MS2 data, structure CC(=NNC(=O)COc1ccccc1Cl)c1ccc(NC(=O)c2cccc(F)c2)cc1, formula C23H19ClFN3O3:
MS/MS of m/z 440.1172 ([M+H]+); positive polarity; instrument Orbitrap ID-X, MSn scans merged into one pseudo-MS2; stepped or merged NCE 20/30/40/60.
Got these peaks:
# Major (over 30%)
65.0385 [C5H5+], 123.0239 [C7H4FO+], 255.0928 [C15H12FN2O+]
# Moderate (5 to 30%)
93.0334 [C6H5O+], 134.0599 [C8H8NO+], 185.0636 [C12H8FN+], 214.0664 [C13H9FNO+], 284.1194 [C16H15FN3O+], 440.1162 [C23H20ClFN3O3+]
# Minor (up to 5%)
75.0228 [C6H3+], 113.0396, 123.0351, 270.1039 [C15H13FN3O+], 298.0986 [C16H13FN3O2+], 312.1144 [C17H15FN3O2+]
